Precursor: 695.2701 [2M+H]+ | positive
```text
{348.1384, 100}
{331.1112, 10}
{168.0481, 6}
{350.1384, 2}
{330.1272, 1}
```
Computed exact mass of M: 347.1304. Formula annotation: C17H21N3O3S. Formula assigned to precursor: C34H43N6O6S2+. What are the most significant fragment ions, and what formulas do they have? 331.1112 C17H19N2O3S+; 168.0481 C8H10NOS+. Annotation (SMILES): CC(C)(C)c1nc(C(=O)Nc2ccc(OCCC(N)=O)cc2)cs1. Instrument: Bruker timsTOF Pro 2. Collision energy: 40 eV. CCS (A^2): 276.6.
